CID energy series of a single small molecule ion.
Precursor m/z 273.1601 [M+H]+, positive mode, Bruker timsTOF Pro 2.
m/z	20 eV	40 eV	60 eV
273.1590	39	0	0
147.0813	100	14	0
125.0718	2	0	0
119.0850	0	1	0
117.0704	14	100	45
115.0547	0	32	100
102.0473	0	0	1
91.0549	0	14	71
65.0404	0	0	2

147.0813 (C10H11O+) rules the low-energy spectrum, and 115.0547 (C9H7+) rules the high-energy one.
Question: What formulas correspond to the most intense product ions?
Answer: 147.0813 C10H11O+; 117.0704 C9H9+; 115.0547 C9H7+; 91.0549 C7H7+
Question: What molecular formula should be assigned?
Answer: C16H20N2O2
Question: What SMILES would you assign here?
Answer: N#CCC1(O)CCN(Cc2cccc3c2CCOC3)C1
